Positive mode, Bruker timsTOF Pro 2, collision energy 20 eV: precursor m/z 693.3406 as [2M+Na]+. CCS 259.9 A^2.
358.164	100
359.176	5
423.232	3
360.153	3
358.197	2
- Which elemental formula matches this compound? C19H21N5O
- Identify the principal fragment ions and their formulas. 358.164 C19H21N5NaO+
